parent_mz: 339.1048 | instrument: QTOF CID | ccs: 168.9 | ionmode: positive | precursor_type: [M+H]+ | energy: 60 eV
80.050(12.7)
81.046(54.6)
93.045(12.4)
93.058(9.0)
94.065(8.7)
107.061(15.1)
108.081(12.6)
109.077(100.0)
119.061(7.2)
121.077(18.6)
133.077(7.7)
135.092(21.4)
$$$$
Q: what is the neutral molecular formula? C15H19ClN4OS
Resolved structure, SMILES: CCn1cc(C2CCN(C(=O)Nc3ccsc3Cl)CC2)cn1
